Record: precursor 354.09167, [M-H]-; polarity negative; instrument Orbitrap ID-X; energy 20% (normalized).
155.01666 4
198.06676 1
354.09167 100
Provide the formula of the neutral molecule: C18H17N3O3S
Structure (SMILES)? Cn1ccnc1-c1cccc(NC(=O)c2ccc(S(C)(=O)=O)cc2)c1
